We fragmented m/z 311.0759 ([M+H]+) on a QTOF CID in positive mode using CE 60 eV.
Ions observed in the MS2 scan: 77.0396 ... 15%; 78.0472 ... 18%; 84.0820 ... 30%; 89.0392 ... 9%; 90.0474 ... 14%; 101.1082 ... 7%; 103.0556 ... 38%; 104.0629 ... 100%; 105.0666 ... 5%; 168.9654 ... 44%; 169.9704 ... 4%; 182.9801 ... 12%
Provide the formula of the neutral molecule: C14H19BrN2O
Report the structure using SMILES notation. c1cccc(CCC(=O)N2CCC(CN)C2)c1Br
